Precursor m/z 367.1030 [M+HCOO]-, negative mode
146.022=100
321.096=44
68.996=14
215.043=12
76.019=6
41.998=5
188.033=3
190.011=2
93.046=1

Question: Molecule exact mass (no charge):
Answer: 322.1041
Question: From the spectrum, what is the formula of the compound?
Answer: C15H13F3N4O
Question: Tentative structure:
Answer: O=C(NC1CN(c2ccccn2)C1)c1ccc(C(F)(F)F)nc1
Question: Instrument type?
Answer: Orbitrap ID-X, MSn scans merged into one pseudo-MS2
Question: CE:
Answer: merged NCE 15/20/40/60
